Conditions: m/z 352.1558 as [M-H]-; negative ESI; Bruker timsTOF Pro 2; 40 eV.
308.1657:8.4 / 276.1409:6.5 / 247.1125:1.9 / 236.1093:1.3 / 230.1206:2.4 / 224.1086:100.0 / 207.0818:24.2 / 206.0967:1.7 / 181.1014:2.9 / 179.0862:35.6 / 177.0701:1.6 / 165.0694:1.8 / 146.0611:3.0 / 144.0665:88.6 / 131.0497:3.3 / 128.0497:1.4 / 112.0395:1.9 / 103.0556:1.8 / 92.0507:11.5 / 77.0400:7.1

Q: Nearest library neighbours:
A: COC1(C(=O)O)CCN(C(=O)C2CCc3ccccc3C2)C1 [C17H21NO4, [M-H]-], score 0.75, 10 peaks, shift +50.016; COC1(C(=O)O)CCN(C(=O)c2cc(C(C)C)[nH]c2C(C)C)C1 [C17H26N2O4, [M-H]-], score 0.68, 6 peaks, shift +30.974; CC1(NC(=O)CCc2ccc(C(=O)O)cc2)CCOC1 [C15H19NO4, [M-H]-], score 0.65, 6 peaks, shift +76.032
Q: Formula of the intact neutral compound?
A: C21H23NO4
Q: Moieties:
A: carboxylic acid; amide; methoxy; benzene ring; pyrrolidine
Q: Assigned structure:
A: COC1(C(=O)O)CCN(C(=O)CC(c2ccccc2)c2ccccc2)C1
